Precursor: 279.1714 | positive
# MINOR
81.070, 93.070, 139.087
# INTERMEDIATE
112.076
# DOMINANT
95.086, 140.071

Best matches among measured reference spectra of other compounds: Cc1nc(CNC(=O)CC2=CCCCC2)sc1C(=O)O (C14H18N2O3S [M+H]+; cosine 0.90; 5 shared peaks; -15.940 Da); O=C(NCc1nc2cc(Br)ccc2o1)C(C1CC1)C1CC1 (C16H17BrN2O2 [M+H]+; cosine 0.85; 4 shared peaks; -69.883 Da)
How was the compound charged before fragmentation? [M+H]+
Molecular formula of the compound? C15H22N2O3
Inferred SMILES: O=C(CC1=CCCCC1)NCCN1C(=O)CCCC1=O
Annotated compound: 2-(cyclohex-1-en-1-yl)-N-[2-(2,6-dioxopiperidin-1-yl)ethyl]acetamide
Which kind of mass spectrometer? Bruker timsTOF Pro 2
CE: 40 eV
